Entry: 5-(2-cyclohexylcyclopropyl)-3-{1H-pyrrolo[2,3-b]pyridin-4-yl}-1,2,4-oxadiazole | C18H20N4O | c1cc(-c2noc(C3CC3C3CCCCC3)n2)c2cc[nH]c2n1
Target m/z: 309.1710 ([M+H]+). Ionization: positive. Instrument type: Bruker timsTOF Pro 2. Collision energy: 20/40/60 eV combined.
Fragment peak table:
Tall, above 30% of base peak: 160.051 / 309.172 [C18H21N4O+]
Medium, 5-30%: 118.053 [C7H6N2+] / 144.056 / 159.065 / 226.085 [C12H10N4O+]
Short, below 5%: 105.045 [C6H5N2+] / 117.045 [C7H5N2+]
CCS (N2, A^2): 187.5
